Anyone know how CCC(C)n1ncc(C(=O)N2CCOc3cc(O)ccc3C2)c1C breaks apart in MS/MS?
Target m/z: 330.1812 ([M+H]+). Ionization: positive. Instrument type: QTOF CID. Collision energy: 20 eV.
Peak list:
165.1028 [1.000], 330.1817 [0.754], 274.1190 [0.326], 109.0401 [0.178], 152.0823 [0.061], 208.1443 [0.026]
CCS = 180.2
